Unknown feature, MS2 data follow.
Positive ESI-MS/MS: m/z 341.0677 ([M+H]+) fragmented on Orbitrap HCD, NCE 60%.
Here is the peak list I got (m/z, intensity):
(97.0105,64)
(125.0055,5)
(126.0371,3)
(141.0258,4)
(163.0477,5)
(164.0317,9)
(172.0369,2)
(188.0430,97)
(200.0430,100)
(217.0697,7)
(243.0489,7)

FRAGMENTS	200.0430 C8H5F3N3+, 188.0430 C7H5F3N3+, 97.0105 C5H5S+
FORMULA	C14H11F3N4OS
GROUPS	amide; pyridine; thiophene; trifluoromethyl
SMILES	O=C(Cc1ccsc1)NCc1nnc2cc(C(F)(F)F)ccn12
